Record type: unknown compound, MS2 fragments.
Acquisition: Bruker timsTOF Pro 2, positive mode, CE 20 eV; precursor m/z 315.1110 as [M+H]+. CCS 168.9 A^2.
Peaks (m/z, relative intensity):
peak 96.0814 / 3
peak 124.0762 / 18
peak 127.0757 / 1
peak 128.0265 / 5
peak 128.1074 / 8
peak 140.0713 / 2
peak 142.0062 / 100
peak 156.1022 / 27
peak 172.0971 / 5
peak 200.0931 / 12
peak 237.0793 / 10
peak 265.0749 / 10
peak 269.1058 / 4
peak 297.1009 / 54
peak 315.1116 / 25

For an [M+H]+ ion, the uncharged species has mass 315.1110 - 1.0073 = 314.1037 Da.
Formula: C14H19ClN2O4, +1.2 ppm, RDBE 6 (one of 54 candidates at 10 ppm).
Top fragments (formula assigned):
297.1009 C14H18ClN2O3+, loss of water (H2O)
265.0749 C13H14ClN2O2+, loss of CH6O2
237.0793 C12H14ClN2O+, loss of C2H6O3
200.0931 C9H14NO4+, loss of C5H6ClN
156.1022 C8H14NO2+, loss of C6H6ClNO2
142.0062 C6H5ClNO+, loss of C8H15NO3
124.0762 C7H10NO+, loss of C7H10ClNO3
The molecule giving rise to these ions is COCC1(C(=O)O)CCCN(C(=O)c2cc(Cl)cn2C)C1 (C14H19ClN2O4).
